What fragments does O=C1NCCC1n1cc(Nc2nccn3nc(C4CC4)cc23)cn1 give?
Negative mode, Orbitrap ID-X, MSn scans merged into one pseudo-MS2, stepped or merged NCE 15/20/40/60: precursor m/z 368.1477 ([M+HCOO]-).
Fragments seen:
s above 30% of base peak: 322.142. m 5-30%: 44.998,238.097.
